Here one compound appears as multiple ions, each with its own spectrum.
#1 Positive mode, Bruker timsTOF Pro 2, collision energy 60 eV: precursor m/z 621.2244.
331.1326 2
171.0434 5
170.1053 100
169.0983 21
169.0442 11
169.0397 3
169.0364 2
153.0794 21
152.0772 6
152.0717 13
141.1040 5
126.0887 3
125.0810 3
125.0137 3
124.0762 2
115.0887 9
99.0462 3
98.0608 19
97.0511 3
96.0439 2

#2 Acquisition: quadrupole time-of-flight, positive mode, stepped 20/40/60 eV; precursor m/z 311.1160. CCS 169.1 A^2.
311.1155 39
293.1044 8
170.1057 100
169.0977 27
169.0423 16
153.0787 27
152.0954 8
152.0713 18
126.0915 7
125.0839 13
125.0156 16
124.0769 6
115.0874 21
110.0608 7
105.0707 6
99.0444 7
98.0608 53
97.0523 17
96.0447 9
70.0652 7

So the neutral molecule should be 310.1086 from 621.2244 as [2M+H]+; 310.1087 from 311.1160 as [M+H]+.
Proposed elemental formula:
C15H19ClN2O3
For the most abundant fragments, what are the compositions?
from the [M+H]+ precursor, 170.1057 C8H14N2O2+, 169.0977 C8H13N2O2+, 152.0713 C8H10NO2+, 115.0874 C5H11N2O+, 98.0608 C5H8NO+
Structure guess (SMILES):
Cc1cc(Cl)ccc1OC(C)C(=O)NC1CCC(=O)NC1
Compound:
2-(4-chloro-2-methylphenoxy)-N-(6-oxopiperidin-3-yl)propanamide
